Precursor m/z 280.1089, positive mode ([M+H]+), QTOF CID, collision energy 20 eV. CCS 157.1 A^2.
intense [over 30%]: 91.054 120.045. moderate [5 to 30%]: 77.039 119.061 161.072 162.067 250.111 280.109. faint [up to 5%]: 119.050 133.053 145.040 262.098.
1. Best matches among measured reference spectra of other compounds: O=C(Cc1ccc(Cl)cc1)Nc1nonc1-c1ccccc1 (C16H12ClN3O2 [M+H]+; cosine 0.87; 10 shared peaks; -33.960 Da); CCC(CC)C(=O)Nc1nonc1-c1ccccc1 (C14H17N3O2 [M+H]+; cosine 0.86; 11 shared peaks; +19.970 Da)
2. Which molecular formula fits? C16H13N3O2
3. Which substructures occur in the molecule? amide; benzene ring
4. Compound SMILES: c1ccccc1CC(=O)Nc1nonc1-c1ccccc1
